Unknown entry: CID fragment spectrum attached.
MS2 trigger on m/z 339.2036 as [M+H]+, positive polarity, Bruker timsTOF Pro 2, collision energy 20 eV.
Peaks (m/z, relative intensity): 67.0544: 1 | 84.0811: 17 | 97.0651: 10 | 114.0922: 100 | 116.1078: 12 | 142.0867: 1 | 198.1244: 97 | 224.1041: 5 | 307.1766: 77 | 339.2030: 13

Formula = C16H26N4O4
Smiles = C1COCCC1C(NC(=O)NCC1(OC)CCC1)c1nc(C)no1
